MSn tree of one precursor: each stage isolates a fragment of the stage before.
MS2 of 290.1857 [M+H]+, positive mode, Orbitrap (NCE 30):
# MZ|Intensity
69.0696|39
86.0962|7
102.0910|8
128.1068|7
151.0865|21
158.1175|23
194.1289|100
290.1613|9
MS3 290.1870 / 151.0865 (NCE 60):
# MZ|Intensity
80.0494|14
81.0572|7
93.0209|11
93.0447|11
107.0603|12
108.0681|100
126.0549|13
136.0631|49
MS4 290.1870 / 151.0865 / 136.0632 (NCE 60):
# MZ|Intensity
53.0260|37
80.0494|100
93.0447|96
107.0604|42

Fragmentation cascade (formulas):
C16H24N3O2+, minus C8H13NO gives C8H11N2O+, minus CH3 gives C7H8N2O+
Formula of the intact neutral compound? C16H23N3O2. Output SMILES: COc1cc(CCNC(=O)C23CCCC2NCC3)ccn1.
